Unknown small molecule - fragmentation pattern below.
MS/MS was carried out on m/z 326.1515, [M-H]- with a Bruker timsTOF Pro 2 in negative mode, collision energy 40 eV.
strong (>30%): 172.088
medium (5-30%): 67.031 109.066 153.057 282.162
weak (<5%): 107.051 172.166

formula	C18H21N3O3
smiles	O=C(CC1(C(=O)O)CCCC1)Nc1cccc(Cn2cccn2)c1
